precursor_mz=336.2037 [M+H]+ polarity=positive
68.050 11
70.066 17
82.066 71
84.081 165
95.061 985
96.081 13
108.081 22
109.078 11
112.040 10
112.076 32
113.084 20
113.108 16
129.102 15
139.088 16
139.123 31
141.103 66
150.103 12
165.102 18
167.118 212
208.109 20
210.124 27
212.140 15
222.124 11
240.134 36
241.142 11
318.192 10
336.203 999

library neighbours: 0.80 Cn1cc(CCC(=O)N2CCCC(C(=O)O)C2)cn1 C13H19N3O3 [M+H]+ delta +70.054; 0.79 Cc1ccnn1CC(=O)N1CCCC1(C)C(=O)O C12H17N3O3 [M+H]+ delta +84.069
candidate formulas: C13H26FN5O4 (-1.4 ppm), C16H25N5O3 (+2.0 ppm), C15H30ClN3O3 (-3.4 ppm), C16H33NO2S2 (+3.4 ppm); 18 CHNOPSFCl formulas within 10 ppm
formula: C16H25N5O3
fragments: 167.118 C9H15N2O+, 141.103 C7H13N2O+, 95.061 C5H7N2+, 84.081 C5H10N+, 82.066 C5H8N+
name: 2-[(1-methyl-1H-pyrazol-5-yl)methoxy]-N-[1-(1-methyl-2-oxopiperidin-3-yl)azetidin-3-yl]acetamide
smiles: CN1CCCC(N2CC(NC(=O)COCc3ccnn3C)C2)C1=O
instrument: Bruker timsTOF Pro 2
collision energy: stepped 20/40/60 eV
ccs: 178.6
